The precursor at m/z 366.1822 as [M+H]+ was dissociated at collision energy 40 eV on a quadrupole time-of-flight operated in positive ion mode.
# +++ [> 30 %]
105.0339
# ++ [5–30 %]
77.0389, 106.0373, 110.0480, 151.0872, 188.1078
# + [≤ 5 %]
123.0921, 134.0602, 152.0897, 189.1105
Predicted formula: C21H23N3O3
Proposed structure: c12ncccc1N(C(=O)C1CCN(C(=O)c3ccccc3)CC1)CC(C)O2
Q: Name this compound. 1-benzoyl-4-{3-methyl-1H,2H,3H-pyrido[2,3-b][1,4]oxazine-1-carbonyl}piperidine
